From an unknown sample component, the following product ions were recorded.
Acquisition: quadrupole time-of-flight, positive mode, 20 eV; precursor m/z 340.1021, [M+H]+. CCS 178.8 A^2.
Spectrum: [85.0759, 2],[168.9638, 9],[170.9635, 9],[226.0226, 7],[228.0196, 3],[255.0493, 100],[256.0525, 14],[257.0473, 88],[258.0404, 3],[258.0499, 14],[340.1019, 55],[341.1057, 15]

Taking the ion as [M+H]+, the neutral mass is 340.1021 - 1.0073 = 339.0948 Da.
Elemental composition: C15H22BrN3O, +0.6 ppm, RDBE 6.
What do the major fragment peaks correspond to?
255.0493 C11H16BrN2+, loss of C4H7NO
226.0226 C10H13BrN+, loss of C5H10N2O
168.9638 C7H6Br+, loss of C8H17N3O
Substructure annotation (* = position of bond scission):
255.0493 *N1CCN(Cc2ccc(Br)cc2)CC1
168.9638 *Cc1ccc(Br)cc1
Note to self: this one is C(=O)(C(N)CC)N1CCN(Cc2ccc(Br)cc2)CC1, C15H22BrN3O.
